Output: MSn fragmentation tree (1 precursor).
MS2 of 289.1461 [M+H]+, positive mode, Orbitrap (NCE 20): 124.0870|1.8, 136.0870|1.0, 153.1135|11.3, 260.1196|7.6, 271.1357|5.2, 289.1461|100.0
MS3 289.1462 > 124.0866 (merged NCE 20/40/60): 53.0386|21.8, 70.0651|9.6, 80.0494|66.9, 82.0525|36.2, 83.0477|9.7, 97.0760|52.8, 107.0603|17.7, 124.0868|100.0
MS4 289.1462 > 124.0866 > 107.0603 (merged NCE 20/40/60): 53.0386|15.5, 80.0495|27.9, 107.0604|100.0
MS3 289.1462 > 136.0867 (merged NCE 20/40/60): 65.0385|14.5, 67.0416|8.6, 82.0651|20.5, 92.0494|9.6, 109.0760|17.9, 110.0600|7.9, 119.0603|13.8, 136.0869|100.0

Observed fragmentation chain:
C15H18FN4O+ -(C9H8FNO)-> C6H10N3+ -(H3N)-> C6H7N2+
C15H18FN4O+ -(C8H8FNO)-> C7H10N3+
Question: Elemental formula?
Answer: C15H17FN4O
Question: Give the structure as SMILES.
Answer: O=C(Cc1cccc(F)c1)Nc1cn[nH]c1C1CCNC1
